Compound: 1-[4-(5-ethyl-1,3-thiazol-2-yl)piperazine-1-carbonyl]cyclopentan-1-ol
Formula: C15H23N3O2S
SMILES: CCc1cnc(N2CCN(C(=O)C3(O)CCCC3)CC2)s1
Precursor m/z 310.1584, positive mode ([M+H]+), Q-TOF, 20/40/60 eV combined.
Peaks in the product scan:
HIGH, over 30%: m/z 310.1586 [C15H24N3O2S+] 198.1069 [C9H16N3S+]
MID, 5 to 30%: m/z 155.0646 [C7H11N2S+] 292.1481 [C15H22N3OS+] 95.0498 [C6H7O+] 224.0865 [C10H14N3OS+] 85.0653 [C5H9O+]
LOW, up to 5%: m/z 129.0494 [C5H9N2S+]
